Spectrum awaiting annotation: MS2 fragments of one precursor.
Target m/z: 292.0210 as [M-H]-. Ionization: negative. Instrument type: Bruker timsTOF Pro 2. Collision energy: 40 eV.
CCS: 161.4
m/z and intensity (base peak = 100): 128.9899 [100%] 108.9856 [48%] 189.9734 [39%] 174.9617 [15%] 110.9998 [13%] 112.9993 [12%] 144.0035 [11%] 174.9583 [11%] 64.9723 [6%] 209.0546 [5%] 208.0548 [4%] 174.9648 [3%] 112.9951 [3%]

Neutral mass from [M-H]-: 292.0210 + 1.0073 = 293.0283 Da.
Within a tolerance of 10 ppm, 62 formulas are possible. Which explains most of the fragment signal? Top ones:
C9H9F2N3O4S +0.3 ppm, 94%
C10H13FNO4PS -1.4 ppm, 100%
C11H13ClFNO3S -2.0 ppm, 100%
C7H14F2NO5PS -5.3 ppm, 96%
Fragment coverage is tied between C11H13ClFNO3S and C10H13FNO4PS; the assignment is C11H13ClFNO3S (-2.0 ppm, RDBE 5).
MS2 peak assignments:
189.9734 C6H5ClNO2S-, loss of C5H7FO
174.9617 C6H4ClO2S-, loss of C5H8FNO
128.9899 C6H3ClF-, loss of C5H9NO3S
110.9998 C6H4Cl-, loss of C5H8FNO3S
64.9723 HO2S-, loss of C11H11ClFNO
Product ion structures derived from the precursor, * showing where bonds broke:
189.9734 *NS(=O)(=O)c1ccc(Cl)cc1*
174.9617 *c1cc(Cl)ccc1S(*)(=O)=O
128.9899 *c1ccc(Cl)cc1F
110.9998 *c1ccc(Cl)cc1*
Spectrum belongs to 4-chloro-2-fluoro-N-[(oxolan-2-yl)methyl]benzene-1-sulfonamide (C11H13ClFNO3S); structure given as O=S(=O)(NCC1CCCO1)c1ccc(Cl)cc1F.
